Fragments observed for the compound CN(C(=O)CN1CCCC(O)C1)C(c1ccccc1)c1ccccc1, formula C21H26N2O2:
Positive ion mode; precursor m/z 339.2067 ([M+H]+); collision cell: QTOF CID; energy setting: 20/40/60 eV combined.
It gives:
m/z	Relative intensity
114.092	7
152.063	21
165.071	21
167.086	100
339.207	7
